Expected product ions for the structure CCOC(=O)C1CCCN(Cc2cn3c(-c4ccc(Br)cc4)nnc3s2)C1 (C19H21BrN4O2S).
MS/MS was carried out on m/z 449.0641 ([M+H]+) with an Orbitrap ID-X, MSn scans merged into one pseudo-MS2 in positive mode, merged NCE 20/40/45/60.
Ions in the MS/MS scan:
**intense (above 30% of base peak)** 170.1176 291.9537 83.9902 111.0011 449.0644 99.0440
**moderate (5-30%)** 142.0862 58.9949
